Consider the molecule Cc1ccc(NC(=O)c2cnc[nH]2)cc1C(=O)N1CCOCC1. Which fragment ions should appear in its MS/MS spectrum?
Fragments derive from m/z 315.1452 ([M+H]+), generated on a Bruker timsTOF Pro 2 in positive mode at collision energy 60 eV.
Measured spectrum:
68.0136 5 C3H2NO+
70.0294 3 C3H4NO+
77.0392 6 C6H5+
79.0547 8
95.0245 100 C4H3N2O+
106.0655 43 C7H8N+
134.0604 8 C8H8NO+
145.0762 9 C9H9N2+
Ion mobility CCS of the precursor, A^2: 177.1
